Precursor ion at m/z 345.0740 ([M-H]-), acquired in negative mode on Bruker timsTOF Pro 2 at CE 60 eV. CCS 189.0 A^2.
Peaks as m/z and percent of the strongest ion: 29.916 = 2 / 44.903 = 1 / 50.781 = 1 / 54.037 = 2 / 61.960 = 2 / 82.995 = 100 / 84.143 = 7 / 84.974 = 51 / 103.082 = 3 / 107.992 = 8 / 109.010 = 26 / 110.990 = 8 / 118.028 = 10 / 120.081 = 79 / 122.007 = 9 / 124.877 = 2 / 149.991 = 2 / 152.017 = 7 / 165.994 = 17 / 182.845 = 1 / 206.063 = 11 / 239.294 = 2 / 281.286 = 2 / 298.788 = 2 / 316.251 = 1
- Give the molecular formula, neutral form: C17H18N2O2S2
- Assign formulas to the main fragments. 120.081 C8H10N-; 84.974 C3HOS-; 82.995 C4H3S-
- Structure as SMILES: c1cc(C(=O)N2CSCC2C(=O)Nc2ccc(C)cc2C)cs1
